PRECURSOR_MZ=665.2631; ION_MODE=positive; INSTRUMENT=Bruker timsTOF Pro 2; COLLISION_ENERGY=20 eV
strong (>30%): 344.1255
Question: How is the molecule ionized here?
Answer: [2M+Na]+
Question: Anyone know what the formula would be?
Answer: C20H19NO3
